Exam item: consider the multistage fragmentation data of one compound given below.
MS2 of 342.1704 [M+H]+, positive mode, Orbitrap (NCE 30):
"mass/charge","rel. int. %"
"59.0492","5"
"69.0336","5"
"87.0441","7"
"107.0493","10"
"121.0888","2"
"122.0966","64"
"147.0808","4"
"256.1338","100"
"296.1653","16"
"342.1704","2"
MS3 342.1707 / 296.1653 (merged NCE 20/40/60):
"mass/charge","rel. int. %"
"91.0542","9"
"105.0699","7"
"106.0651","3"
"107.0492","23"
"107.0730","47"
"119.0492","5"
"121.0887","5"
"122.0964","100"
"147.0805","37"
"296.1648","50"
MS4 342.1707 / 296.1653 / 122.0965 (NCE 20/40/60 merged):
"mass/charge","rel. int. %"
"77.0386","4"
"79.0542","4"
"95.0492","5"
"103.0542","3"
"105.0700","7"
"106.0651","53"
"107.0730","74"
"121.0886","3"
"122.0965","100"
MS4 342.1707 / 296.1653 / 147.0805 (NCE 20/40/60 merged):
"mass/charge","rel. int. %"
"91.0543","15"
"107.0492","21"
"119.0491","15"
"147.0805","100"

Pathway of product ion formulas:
C20H24NO4+, minus CH2O2 gives C19H22NO2+, minus C11H10O2 gives C8H12N+
C20H24NO4+, minus CH2O2 gives C19H22NO2+, minus C9H11NO gives C10H11O+
Question: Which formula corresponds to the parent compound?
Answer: C20H23NO4
Question: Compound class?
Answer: Benzene and substituted derivatives / Phenoxyacetic acid derivatives
Question: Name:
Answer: Efaproxiral
Question: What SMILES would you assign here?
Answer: Cc1cc(C)cc(NC(=O)Cc2ccc(OC(C)(C)C(=O)O)cc2)c1
